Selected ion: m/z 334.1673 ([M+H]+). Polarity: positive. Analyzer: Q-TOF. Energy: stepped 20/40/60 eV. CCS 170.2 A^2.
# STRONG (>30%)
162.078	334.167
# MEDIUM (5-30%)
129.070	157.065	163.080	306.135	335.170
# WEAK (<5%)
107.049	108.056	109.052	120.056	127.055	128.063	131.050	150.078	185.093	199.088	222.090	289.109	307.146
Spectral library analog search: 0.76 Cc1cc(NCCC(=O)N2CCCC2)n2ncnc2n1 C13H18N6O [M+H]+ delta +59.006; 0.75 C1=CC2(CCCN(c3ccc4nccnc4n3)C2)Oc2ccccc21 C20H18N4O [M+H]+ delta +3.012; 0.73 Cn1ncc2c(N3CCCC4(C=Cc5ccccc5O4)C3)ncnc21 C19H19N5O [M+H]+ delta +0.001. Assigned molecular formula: C19H19N5O. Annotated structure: Cc1cc(N2CCCC3(C=Cc4ccccc4O3)C2)n2ncnc2n1.
